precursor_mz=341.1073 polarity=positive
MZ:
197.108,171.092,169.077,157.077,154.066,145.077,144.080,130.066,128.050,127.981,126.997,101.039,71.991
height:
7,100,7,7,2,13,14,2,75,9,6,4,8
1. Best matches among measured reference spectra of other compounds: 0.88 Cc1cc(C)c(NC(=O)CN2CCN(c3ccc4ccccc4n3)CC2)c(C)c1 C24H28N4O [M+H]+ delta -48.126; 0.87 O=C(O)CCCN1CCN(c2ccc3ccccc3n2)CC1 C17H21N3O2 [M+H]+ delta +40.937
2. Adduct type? [M+H]+
3. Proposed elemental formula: C17H16N4O2S
4. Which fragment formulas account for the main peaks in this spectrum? 197.108 C13H13N2+, 171.092 C11H11N2+, 169.077 C11H9N2+, 157.077 C10H9N2+, 145.077 C9H9N2+, 128.050 C9H6N+, 127.981 C4H2NO2S+, 71.991 C2H2NS+
5. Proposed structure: O=C(c1csc(=O)[nH]1)N1CCN(c2ccc3ccccc3n2)CC1
6. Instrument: Bruker timsTOF Pro 2
7. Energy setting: 60 eV
8. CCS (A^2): 179.2
